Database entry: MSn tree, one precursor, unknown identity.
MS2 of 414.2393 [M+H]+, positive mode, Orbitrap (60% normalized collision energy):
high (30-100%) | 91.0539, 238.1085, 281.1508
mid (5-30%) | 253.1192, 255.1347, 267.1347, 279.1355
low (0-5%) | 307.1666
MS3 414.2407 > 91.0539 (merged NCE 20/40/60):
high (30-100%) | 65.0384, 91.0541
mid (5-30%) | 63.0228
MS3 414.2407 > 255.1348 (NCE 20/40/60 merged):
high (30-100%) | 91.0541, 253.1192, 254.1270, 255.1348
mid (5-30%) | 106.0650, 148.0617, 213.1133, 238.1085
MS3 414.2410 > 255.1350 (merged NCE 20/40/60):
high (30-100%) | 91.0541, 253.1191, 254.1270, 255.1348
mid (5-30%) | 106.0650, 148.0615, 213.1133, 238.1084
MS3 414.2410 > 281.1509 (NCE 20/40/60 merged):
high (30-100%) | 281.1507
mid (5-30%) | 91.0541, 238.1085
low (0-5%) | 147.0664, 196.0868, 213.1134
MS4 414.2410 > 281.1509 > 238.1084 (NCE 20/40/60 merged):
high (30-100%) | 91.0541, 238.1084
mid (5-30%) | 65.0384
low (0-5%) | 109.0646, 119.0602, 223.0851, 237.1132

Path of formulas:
C24H28N7+ -(C17H21N7)-> C7H7+
C24H28N7+ -(C11H13N)-> C13H15N6+
C24H28N7+ -(C11H13N)-> C13H15N6+
C24H28N7+ -(C9H11N)-> C15H17N6+ -(C2H5N)-> C13H12N5+
Question: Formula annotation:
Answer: C24H27N7
Question: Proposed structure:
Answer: Cc1ccc(Nc2nc(N3CCN(Cc4ccccc4)CC3)nc3c2cnn3C)cc1
